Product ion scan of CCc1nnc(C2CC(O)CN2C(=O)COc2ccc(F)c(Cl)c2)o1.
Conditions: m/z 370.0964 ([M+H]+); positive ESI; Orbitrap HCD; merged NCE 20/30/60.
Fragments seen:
peakList = [
    (86.0599,510,"C4H8NO+"),
    (131.0057,470,"C6H5ClF+"),
    (156.9963,268),
    (159.0007,999,"C7H5ClFO+"),
    (244.0539,568,"C11H12ClFNO2+"),
    (257.0491,285),
    (272.0489,617,"C12H12ClFNO3+"),
    (370.0965,451,"C16H18ClFN3O4+")
]
